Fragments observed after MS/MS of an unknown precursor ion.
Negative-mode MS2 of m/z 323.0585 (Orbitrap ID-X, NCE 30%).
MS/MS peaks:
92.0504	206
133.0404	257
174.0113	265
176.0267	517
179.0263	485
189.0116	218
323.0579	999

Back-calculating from [M-H]-, 323.0585 + 1.0073 yields a neutral mass of 324.0658 Da.
Of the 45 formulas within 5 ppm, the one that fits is C18H13ClN2O2 (-2.4 ppm, RDBE 13).
Product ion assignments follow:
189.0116 C11H6ClO-, loss of C7H6N2O
176.0267 C10H7ClN-, loss of C8H5NO2
174.0113 C10H5ClN-, loss of C8H7NO2
133.0404 C7H5N2O-, loss of C11H7ClO
92.0504 C6H6N-, loss of C12H6ClNO2
Putative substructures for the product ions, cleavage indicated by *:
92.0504 *N(*)c1ccccc1
Matched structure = CPYPP, C18H13ClN2O2, O=C1NN(c2ccccc2)C(=O)C1=CC=Cc1ccccc1Cl
Stereochemical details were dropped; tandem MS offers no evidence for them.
